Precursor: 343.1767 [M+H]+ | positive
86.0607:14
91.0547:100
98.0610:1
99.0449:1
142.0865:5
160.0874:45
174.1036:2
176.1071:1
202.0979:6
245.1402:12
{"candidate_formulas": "C18H22N4O3 (+0.7 ppm), C13H25F3N4OS (-2.0 ppm), C13H23ClN8O (+3.2 ppm), C13H22F4N4O2 (+4.5 ppm); 49 CHNOPSFCl formulas within 10 ppm", "formula": "C18H22N4O3", "fragments": "245.1402 C13H17N4O+; 202.0979 C11H12N3O+; 160.0874 C9H10N3+; 142.0865 C7H12NO2+; 91.0547 C7H7+; 86.0607 C4H8NO+", "smiles": "O=C(C1CCOC1)N1CCOCC1c1ncnn1Cc1ccccc1", "name": "3-(1-benzyl-1H-1,2,4-triazol-5-yl)-4-(oxolane-3-carbonyl)morpholine", "instrument": "Bruker timsTOF Pro 2", "collision_energy": "40 eV", "ccs": "179.1"}
